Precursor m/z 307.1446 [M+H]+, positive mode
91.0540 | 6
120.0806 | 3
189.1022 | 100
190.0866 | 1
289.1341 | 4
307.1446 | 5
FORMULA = C19H18N2O2
FRAGMENTS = 289.1341 C19H17N2O+; 189.1022 C11H13N2O+; 91.0540 C7H7+
SMILES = Cc1ccc(-c2cc(CNC(=O)Cc3ccccc3)no2)cc1
INSTRUMENT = Orbitrap ID-X
COLLISION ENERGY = 20% (normalized)
